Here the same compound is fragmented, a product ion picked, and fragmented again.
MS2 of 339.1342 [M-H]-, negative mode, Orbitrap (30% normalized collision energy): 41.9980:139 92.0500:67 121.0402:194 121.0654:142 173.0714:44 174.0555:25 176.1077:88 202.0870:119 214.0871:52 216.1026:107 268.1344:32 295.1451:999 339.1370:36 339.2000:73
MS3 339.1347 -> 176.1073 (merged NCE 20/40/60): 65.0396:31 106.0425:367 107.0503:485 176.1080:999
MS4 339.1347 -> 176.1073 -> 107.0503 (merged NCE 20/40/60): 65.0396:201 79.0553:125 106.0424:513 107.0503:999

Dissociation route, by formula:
C19H19N2O4- -(C8H5NO3)-> C11H14NO- -(C4H7N)-> C7H7O-
What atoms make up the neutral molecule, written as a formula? C19H20N2O4. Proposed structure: C(c1cccc(OC)c1)C1CCCN1C(=O)c1cncc(C(=O)O)c1.
